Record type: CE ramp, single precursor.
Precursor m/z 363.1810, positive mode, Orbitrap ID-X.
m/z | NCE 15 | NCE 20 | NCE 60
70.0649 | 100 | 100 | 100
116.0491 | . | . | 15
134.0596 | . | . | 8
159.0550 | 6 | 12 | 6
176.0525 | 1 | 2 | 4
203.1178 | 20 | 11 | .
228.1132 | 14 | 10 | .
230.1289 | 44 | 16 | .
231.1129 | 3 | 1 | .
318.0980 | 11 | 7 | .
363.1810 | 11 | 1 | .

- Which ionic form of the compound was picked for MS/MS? [M+H]+
- What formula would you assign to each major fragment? 230.1289 C13H16N3O+; 228.1132 C13H14N3O+; 203.1178 C12H15N2O+; 159.0550 C9H7N2O+; 116.0491 C8H6N+; 70.0649 C4H8N+
- State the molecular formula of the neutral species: C21H22N4O2
- Deduced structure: Cc1ccc(NC(=O)N2CCCC2c2nc(-c3ccccc3C)no2)cc1
- What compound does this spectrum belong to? N-(4-methylphenyl)-2-[3-(2-methylphenyl)-1,2,4-oxadiazol-5-yl]pyrrolidine-1-carboxamide
